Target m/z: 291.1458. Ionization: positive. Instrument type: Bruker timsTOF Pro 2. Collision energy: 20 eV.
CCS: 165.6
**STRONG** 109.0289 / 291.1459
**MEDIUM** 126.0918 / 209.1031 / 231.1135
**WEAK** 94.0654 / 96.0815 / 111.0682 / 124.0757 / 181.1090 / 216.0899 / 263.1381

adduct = [M+H]+
formula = C14H18N4O3
smiles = COC1CN(C(=O)c2coc(C)c2)CC1c1cn(C)nn1
